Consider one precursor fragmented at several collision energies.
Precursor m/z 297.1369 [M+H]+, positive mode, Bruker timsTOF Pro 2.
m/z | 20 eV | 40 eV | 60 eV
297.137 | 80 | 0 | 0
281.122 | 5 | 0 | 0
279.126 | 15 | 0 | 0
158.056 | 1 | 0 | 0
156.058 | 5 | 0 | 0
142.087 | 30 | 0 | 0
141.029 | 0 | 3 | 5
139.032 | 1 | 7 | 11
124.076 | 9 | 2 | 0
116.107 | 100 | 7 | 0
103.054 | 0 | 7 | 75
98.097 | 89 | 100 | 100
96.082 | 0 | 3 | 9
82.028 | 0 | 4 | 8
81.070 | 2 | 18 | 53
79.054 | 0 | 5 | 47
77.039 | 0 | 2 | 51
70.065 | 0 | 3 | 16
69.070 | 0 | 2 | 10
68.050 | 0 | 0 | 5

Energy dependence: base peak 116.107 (C6H14NO+) at low CE -> 98.097 (C6H12N+) at high CE.
{"formula": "C15H21ClN2O2", "smiles": "OC1CC(C)CN(C(=O)NCCc2cccc(Cl)c2)C1"}
